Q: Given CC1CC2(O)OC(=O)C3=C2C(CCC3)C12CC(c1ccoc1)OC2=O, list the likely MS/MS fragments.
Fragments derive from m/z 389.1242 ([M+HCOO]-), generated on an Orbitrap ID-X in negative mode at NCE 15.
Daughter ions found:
# ProductMz,intensity
44.9977,0.157
301.1424,0.033
343.1161,1.000
389.1218,0.029
